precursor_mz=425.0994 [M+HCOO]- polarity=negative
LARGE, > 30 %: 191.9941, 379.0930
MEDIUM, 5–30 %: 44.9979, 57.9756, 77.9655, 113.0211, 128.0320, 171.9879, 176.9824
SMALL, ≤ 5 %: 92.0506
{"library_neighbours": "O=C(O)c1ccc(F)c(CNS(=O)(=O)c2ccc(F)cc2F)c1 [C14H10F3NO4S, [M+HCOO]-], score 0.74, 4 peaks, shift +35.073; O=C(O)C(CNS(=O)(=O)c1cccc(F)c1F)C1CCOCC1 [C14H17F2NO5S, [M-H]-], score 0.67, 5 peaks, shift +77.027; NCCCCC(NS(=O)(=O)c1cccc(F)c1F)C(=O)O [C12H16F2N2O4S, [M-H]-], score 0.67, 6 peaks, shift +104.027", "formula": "C18H18F2N2O3S", "fragments": "379.0930 C18H17F2N2O3S-; 113.0211 C6H3F2-; 77.9655 NO2S-", "smiles": "O=C(Nc1ccccc1)C1CCN(S(=O)(=O)c2cccc(F)c2F)CC1", "instrument": "Orbitrap ID-X", "collision_energy": "merged NCE 15/20/60"}
